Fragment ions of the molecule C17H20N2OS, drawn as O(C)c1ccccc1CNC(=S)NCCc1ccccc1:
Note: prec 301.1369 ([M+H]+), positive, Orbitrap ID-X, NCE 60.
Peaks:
mz,intensity
65.0383,3
91.0539,100
93.0695,18
105.0695,9
107.0488,3
109.0644,24
119.0600,14
121.0645,37
